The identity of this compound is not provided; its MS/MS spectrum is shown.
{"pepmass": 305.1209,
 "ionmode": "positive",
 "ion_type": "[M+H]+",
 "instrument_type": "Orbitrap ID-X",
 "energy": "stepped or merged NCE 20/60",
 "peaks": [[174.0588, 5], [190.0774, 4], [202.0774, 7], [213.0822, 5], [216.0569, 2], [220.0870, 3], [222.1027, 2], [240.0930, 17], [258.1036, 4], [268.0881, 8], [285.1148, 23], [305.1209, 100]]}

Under [M+H]+, neutral M equals 305.1209 - 1.0073 = 304.1136 Da.
Accurate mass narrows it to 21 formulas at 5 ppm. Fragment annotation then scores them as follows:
C9H22ClFN4O2S +0.1 ppm, 87%
C15H14F2N4O +0.2 ppm, 86%
C8H22FN4O3PS +0.6 ppm, 87%
Parsimony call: C15H14F2N4O (+0.2 ppm, RDBE 10) beats C9H22ClFN4O2S, which covers the fragments equally but needs more heteroatom kinds.
Taking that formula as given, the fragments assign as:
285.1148 C15H14FN4O+, loss of hydrogen fluoride (FH)
268.0881 C15H11FN3O+, loss of FH4N
240.0930 C14H11FN3+, loss of CH4FNO
202.0774 C11H9FN3+, loss of C4H6FNO
174.0588 C10H7FN2+, loss of C5H8FN2O
Taken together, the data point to NC(=O)C1(F)CCN(c2ncnc(-c3ccccc3)c2F)C1 (C15H14F2N4O).
